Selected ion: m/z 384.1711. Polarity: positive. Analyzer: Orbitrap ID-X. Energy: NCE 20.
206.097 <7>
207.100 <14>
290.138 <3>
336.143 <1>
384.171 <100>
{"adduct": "[M+H]+", "formula": "C24H21N3O2", "precursor_ion": "C24H22N3O2+", "smiles": "O=C(NC(CO)Cc1ccccc1)c1cc(-c2ccncc2)nc2ccccc12"}
